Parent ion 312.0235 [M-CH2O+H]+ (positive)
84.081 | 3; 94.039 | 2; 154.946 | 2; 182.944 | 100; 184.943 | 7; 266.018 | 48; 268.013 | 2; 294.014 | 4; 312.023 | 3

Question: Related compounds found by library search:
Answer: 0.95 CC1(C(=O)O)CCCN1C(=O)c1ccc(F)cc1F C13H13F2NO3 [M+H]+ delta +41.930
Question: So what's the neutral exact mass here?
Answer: 341.0263
Question: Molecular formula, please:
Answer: C14H16BrNO4
Question: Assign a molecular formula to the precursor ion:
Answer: C13H15BrNO3+
Question: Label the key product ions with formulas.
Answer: 294.014 C13H13BrNO2+, 266.018 C12H13BrNO+, 182.944 C7H4BrO+, 84.081 C5H10N+
Question: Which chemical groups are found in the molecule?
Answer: carboxylic acid, amide, methoxy, benzene ring, aryl bromide
Question: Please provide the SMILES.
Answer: COc1ccc(Br)c(C(=O)NC(C)(C(=O)O)C2CC2)c1
Question: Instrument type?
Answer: Bruker timsTOF Pro 2
Question: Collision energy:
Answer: 20 eV
Question: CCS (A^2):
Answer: 153.6
